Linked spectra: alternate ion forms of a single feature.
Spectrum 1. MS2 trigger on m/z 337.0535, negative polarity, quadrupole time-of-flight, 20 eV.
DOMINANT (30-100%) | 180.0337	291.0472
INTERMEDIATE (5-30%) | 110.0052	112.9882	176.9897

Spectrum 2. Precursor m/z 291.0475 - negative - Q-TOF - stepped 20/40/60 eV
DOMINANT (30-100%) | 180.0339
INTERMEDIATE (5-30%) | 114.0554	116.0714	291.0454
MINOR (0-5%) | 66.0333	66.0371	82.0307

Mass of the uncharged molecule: 292.0553 from 337.0535 as [M+HCOO]-, 292.0548 from 291.0475 as [M-H]-.
Q: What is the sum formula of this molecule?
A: C10H16N2O4S2
Q: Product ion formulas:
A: from the [M+HCOO]- precursor, 291.0472 C10H15N2O4S2-, 180.0337 C5H10NO4S-, 110.0052 C5H4NS-
Q: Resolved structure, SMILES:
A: s1c(S(=O)(=O)N2CC(O)C(OC)C2)cnc1CC
